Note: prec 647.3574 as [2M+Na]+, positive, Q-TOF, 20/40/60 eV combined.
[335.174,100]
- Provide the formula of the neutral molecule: C19H24N2O2
- Peak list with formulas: 335.174 C19H24N2NaO2+
